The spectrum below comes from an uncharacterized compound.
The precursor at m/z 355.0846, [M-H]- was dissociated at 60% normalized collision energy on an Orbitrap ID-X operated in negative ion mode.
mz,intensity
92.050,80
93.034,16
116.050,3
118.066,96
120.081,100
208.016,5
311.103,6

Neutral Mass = 356.0928
Precursor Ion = C19H16ClN2O3-
Fragments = 208.016 C10H7ClNO2-, 120.081 C8H10N-, 118.066 C8H8N-, 116.050 C8H6N-, 92.050 C6H6N-
Formula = C19H17ClN2O3
Rdbe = 12
Class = Anilides
Groups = amide, benzene ring, pyridine, aryl chloride
Smiles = CCN(C(=O)c1c(O)c2c(Cl)cccc2n(C)c1=O)c1ccccc1
Name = Laquinimod
